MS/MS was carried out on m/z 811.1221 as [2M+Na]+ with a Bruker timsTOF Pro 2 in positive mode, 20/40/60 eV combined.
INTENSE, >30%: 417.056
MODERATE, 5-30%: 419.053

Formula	C17H18N2O5S2
